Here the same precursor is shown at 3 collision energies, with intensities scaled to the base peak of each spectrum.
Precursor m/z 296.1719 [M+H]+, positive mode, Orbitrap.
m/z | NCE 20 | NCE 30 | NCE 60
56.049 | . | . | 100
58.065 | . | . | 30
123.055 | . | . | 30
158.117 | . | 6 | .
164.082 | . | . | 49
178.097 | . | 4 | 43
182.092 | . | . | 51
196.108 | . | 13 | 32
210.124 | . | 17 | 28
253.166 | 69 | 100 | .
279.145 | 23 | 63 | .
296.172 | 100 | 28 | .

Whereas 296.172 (C13H22N5O3+) is the most intense fragment under gentle conditions, 56.049 (C3H6N+) prevails under harsh ones.
Molecular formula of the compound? C13H21N5O3
Top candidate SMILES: COCc1nc(OC)cc(N2CCCN(C(N)=O)CC2)n1
